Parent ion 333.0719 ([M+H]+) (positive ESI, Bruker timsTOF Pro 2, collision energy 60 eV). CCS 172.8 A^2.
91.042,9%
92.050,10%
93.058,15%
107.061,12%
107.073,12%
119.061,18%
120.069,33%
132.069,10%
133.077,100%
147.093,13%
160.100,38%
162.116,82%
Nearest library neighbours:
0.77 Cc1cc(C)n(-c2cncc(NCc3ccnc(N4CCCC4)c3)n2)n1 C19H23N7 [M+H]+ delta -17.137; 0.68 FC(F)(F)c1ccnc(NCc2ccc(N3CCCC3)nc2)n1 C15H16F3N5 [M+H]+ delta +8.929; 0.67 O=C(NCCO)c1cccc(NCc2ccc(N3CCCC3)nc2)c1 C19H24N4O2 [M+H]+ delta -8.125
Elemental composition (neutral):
C15H17BrN4
Q: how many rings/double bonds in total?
9
Name:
5-bromo-N-{[2-(pyrrolidin-1-yl)pyridin-4-yl]methyl}pyridin-2-amine
Compound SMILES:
c1cc(Br)cnc1NCc1ccnc(N2CCCC2)c1
